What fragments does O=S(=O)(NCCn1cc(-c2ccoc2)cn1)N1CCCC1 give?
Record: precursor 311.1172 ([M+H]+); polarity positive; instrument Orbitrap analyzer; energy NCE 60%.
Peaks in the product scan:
176.0819 3
148.0868 4
147.0787 25
147.0551 100
146.0711 2
132.0554 6
120.0441 11
119.0602 14
105.0445 8
93.0332 3
92.0492 6
91.0540 3
72.0805 83
65.0383 3
44.0494 2
